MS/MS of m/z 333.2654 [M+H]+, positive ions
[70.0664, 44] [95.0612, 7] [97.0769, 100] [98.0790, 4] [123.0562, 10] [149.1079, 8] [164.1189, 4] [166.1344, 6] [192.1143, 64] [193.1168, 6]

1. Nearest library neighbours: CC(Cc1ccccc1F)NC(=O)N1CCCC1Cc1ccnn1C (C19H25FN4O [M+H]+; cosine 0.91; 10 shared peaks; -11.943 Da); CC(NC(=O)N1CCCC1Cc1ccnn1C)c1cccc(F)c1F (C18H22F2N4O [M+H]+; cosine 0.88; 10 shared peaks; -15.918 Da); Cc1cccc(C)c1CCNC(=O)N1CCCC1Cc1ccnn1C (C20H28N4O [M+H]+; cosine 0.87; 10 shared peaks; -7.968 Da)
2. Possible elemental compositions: C19H32N4O (+1.5 ppm), C16H33FN4O2 (-1.9 ppm), C19H40S2 (+3.0 ppm), C17H37N2O2P (-3.4 ppm), C16H36N4OS (-8.6 ppm); 9 CHNOPSFCl formulas within 10 ppm
3. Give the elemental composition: C19H32N4O
4. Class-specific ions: 70.0664 = pyrrolinium (proline/pyrrolidine immonium)
5. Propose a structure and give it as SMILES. CC(CC1CCCCC1)NC(=O)N1CCCC1Cc1ccnn1C
6. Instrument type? Bruker timsTOF Pro 2
7. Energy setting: 40 eV
8. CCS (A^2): 189.3
